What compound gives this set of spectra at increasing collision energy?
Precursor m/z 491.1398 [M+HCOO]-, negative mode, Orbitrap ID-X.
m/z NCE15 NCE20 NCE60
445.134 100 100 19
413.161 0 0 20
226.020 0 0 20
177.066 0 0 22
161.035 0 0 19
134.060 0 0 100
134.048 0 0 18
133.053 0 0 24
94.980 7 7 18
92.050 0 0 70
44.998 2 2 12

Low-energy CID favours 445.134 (C24H21N4O3S-), whereas high-energy CID favours 134.060 (C8H8NO-).
Fragments: 445.134 C24H21N4O3S-, 413.161 C24H21N4O3-, 177.066 C9H9N2O2-, 134.060 C8H8NO-, 134.048 C7H6N2O-, 92.050 C6H6N-
Formula: C24H22N4O3S
Smiles: CCN1C(=O)c2cccnc2Sc2cc(CNC(=O)c3ccc(NC(C)=O)cc3)ccc21
Name: 4-ACETAMIDO-N-[(6-ETHYL-5-OXO-5,6-DIHYDROPYRIDO[2,3-B][1,5]BENZOTHIAZEPIN-9-YL)METHYL]BENZAMIDE
